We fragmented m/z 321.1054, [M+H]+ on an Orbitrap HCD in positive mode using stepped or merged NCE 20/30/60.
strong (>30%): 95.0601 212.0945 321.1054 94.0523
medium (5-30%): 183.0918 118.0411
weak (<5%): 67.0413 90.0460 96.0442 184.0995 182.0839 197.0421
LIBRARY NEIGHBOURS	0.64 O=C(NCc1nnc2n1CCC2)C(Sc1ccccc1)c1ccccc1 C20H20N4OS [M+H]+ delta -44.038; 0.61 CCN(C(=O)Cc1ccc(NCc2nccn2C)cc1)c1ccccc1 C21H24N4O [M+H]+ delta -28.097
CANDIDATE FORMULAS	C19H16N2OS (-0.7 ppm), C13H15F3N2O4 (-0.8 ppm), C7H16F3N6O3P (+2.4 ppm); 32 CHNOPSFCl formulas within 5 ppm
FORMULA	C19H16N2OS
SMILES	O=C(Nc1ccncc1)C(Sc1ccccc1)c1ccccc1
